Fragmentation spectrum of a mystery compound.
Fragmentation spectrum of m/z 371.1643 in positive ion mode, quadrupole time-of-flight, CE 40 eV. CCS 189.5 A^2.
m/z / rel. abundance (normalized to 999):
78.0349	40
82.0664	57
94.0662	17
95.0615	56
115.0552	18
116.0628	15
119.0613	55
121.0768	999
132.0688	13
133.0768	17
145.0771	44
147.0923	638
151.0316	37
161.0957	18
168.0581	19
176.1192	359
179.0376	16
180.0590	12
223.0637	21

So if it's [M+H]+, the molecule itself is 371.1643 - 1.0073 = 370.1570 Da.
Of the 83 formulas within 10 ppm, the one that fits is C20H23ClN4O (+2.7 ppm, RDBE 11).
Going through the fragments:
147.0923 C9H11N2+, loss of C11H13ClN2O
121.0768 C7H9N2+, loss of C13H15ClN2O
119.0613 C7H7N2+, loss of C13H17ClN2O
95.0615 C5H7N2+, loss of C15H17ClN2O
82.0664 C5H8N+, loss of C15H16ClN3O
Give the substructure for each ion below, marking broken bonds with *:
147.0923 *CCN(CC*)c1ccccn1
Name: N-[1-(2-chlorophenyl)cyclopropyl]-2-[4-(pyridin-2-yl)piperazin-1-yl]acetamide; Formula: C20H23ClN4O; SMILES: O=C(CN1CCN(c2ccccn2)CC1)NC1(c2ccccc2Cl)CC1
